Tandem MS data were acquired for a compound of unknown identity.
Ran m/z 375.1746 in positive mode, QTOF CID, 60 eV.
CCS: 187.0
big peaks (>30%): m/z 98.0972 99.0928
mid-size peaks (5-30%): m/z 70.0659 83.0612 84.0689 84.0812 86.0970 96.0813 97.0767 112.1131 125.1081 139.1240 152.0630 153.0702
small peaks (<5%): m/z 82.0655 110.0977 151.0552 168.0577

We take [M+H]+, so the intact neutral weighs 375.1746 - 1.0073 = 374.1673 Da.
Entry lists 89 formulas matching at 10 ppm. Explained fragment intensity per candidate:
C20H24ClFN4 -0.1 ppm, 100%
C18H20F2N6O +1.8 ppm, 100%
C20H26N2O3S +2.4 ppm, 100%
On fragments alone C20H26N2O3S and C20H24ClFN4 are a draw. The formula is C20H26N2O3S (+2.4 ppm, RDBE 9).
Here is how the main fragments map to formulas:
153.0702 C12H9+, loss of C8H18N2O3S
152.0630 C12H8+, loss of C8H19N2O3S
139.1240 C8H15N2+, loss of C12H12O3S
112.1131 C7H14N+, loss of C13H13NO3S
99.0928 C5H11N2+, loss of C15H16O3S
98.0972 C6H12N+, loss of C14H15NO3S
97.0767 C5H9N2+, loss of C15H18O3S
Q: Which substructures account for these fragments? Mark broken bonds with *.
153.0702 *c1ccccc1-c1ccccc1
152.0630 *c1ccccc1-c1ccccc1
139.1240 *N1CCN(CC(*)(C)C)CC1
99.0928 *CN1CCN(*)CC1
Assigned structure CC(C)(O)CN1CCN(S(=O)(=O)c2ccccc2-c2ccccc2)CC1; molecular formula C20H26N2O3S.
